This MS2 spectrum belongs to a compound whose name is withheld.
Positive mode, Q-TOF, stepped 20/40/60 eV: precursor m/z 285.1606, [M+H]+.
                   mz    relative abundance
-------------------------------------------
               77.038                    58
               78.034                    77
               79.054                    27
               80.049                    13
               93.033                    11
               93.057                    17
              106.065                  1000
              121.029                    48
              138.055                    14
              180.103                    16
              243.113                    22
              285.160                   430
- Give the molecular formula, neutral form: C17H20N2O2
- Enter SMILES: CC(C)Oc1ccc(C(=O)NCCc2cccnc2)cc1
- Which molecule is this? 4-(propan-2-yloxy)-N-[2-(pyridin-3-yl)ethyl]benzamide
